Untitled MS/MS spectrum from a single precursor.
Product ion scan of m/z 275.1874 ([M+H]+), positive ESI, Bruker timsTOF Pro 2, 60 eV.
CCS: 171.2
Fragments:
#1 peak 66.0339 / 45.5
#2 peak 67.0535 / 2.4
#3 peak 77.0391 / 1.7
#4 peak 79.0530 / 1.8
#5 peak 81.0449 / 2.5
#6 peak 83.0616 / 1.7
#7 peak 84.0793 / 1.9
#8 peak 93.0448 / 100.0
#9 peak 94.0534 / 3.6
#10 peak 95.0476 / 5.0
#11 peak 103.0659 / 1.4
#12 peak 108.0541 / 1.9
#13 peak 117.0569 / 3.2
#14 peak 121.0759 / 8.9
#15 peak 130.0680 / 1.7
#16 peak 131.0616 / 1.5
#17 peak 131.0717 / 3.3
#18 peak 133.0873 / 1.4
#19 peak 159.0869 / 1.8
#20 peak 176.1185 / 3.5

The [M+H]+ assignment implies a neutral mass of 275.1874 - 1.0073 = 274.1801 Da.
Mass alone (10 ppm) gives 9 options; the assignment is C15H22N4O, error +2.8 ppm, RDBE 7.
Product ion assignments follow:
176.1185 C10H14N3+, loss of C5H9NO
131.0717 C9H9N+, loss of C6H14N3O
121.0759 C7H9N2+, loss of C8H14N2O
95.0476 C6H7O+, loss of C9H16N4
94.0534 C5H6N2+, loss of C10H17N2O
93.0448 C5H5N2+, loss of C10H18N2O
66.0339 C4H4N+, loss of C11H19N3O
Answer: C15H22N4O, O=C(NCC1CC1)C1(NCc2cncnc2)CCCC1
